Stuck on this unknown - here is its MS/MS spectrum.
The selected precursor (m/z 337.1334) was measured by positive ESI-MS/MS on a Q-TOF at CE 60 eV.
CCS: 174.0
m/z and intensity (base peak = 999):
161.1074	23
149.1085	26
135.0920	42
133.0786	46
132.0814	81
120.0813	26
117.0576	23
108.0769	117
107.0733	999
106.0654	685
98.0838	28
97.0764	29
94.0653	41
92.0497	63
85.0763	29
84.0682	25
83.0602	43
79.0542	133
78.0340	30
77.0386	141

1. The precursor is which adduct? [M+H]+
2. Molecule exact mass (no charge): 336.1256
3. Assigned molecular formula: C15H20N4O3S
4. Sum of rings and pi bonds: 8
5. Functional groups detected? tertiary amine; sulfonamide; pyridine; piperazine
6. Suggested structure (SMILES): Cc1cccnc1CN1CCN(S(=O)(=O)Cc2ccon2)CC1
